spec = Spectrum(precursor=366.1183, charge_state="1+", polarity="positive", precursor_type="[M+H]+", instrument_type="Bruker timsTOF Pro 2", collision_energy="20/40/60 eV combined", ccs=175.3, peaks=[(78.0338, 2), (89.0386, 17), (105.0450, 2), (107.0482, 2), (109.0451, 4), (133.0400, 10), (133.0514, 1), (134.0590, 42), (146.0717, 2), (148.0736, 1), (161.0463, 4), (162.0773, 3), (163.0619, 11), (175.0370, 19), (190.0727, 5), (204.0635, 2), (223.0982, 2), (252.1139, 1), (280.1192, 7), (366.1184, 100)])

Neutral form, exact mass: 365.1100
Ion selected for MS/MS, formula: C16H15F3N5O2+
Dominant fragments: 175.0370 C8H6F3O+; 134.0590 C8H8NO+; 89.0386 C7H5+
Assign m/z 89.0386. C7H5+
Loss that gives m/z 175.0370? C8H9N5O
Are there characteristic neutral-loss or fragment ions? 107.0482 = hydroxybenzyl
What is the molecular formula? C16H14F3N5O2
Sum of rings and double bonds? 11
Q: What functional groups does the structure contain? amide; benzene ring; pyridine; trifluoromethyl
Canonical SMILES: CN(Cc1ccc(OC(F)(F)F)cc1)C(=O)c1cnc2c(c1)nnn2C
